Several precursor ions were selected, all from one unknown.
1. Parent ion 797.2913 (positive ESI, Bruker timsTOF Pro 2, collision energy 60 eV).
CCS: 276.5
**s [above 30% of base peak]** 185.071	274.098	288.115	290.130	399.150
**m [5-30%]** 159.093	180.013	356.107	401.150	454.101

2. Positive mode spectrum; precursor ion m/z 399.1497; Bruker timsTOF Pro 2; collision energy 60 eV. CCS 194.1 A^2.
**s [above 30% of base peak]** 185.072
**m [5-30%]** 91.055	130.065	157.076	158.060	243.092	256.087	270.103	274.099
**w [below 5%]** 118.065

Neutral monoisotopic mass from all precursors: 398.1420 from 797.2913 as [2M+H]+; 398.1424 from 399.1497 as [M+H]+.
{"formula": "C20H22N4O3S", "fragments": "from the [M+H]+ precursor, 274.099 C17H12N3O+, 256.087 C17H10N3+, 185.072 C11H9N2O+, 157.076 C10H9N2+, 91.055 C7H7+", "smiles": "Cc1ccc(S(=O)(=O)N(C)C)cc1NC(=O)c1cnn(-c2ccccc2C)c1"}
